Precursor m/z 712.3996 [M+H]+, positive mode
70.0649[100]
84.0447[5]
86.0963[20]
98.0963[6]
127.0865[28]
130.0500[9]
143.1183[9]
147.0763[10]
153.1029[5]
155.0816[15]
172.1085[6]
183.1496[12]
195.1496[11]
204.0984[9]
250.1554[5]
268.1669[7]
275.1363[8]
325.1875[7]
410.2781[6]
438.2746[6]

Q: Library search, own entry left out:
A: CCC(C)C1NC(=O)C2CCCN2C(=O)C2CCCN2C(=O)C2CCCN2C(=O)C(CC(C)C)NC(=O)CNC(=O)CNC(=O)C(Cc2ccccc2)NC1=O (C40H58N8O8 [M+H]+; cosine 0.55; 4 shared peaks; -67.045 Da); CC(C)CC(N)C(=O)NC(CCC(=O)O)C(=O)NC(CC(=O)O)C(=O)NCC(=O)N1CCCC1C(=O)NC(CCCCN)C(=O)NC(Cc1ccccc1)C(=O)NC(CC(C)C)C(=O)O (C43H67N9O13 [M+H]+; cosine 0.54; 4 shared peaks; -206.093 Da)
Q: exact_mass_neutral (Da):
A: 711.3915
Q: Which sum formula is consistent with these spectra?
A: C31H53N9O10
Q: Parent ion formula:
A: C31H54N9O10+
Q: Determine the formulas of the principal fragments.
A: 127.0865 C6H11N2O+; 86.0963 C5H12N+; 70.0649 C4H8N+
Q: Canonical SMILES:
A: CCC(C)C(NC(=O)CNC(=O)C(CC(C)C)NC(=O)C1CCCN1C(=O)CN)C(=O)NC(C)C(=O)NCC(=O)NC(CCC(N)=O)C(=O)O
Q: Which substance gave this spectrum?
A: Gplgiagq
Q: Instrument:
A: Orbitrap ID-X
Q: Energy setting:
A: NCE 20/30/60 merged
